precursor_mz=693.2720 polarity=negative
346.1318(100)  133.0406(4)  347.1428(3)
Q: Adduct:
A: [2M-H]-
Q: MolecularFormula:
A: C19H17N5O2
Q: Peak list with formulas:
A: 346.1318 C19H16N5O2-; 133.0406 C7H5N2O-
Q: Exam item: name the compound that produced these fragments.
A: N-[3-(3,5-dimethyl-1H-pyrazol-1-yl)phenyl]-5-(furan-2-yl)-1H-pyrazole-3-carboxamide
Q: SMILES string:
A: Cc1cc(C)n(-c2cccc(NC(=O)c3cc(-c4ccco4)[nH]n3)c2)n1
Q: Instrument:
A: Bruker timsTOF Pro 2
Q: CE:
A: 40 eV
